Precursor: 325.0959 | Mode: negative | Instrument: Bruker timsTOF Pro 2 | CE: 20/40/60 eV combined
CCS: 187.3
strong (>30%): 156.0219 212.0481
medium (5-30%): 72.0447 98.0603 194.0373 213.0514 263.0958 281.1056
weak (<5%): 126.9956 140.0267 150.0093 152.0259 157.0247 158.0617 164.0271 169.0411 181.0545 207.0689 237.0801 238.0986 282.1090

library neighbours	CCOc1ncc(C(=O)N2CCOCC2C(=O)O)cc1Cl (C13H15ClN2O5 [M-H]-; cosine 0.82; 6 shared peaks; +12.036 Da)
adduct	[M-H]-
formula	C15H19ClN2O4
fragments	281.1056 C14H18ClN2O2-; 212.0481 C10H11ClNO2-; 194.0373 C10H9ClNO-
neutral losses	CO2 (carbon dioxide) to 281.1056
groups	carboxylic acid, amide, aniline nitrogen, benzene ring, morpholine, aryl chloride
smiles	CC(C(=O)O)C(=O)NCc1cc(Cl)ccc1N1CCOCC1
